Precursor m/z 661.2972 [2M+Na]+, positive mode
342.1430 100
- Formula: C16H21N3O4
- Fragmentation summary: 342.1430 C16H21N3NaO4+
- Instrument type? Bruker timsTOF Pro 2
- CE: stepped 20/40/60 eV
- CCS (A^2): 233.0
